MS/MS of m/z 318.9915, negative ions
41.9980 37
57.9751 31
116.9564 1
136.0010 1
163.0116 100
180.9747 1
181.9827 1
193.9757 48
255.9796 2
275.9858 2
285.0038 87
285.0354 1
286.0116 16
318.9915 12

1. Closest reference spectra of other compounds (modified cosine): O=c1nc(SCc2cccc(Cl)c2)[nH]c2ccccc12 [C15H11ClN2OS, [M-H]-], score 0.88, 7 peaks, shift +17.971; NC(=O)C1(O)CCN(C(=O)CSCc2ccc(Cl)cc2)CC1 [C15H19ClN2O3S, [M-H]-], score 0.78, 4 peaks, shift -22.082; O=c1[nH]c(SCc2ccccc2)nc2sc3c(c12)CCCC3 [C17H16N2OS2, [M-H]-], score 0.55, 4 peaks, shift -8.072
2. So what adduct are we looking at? [M-H]-
3. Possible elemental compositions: C9H6ClF5N2O3 (+0.2 ppm), C8H6F5N2O4P (+0.8 ppm), C12H8ClF3N2OS (-3.2 ppm), C11H5F4N2O3P (+4.3 ppm), C10H2ClFN8O2 (+4.5 ppm); 47 CHNOPSFCl formulas within 5 ppm
4. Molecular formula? C12H8ClF3N2OS
5. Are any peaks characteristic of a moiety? 41.9980 = cyanate
6. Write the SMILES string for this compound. O=c1cc(C(F)(F)F)[nH]c(SCc2ccc(Cl)cc2)n1
7. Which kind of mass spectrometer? Orbitrap ID-X
8. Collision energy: NCE 45
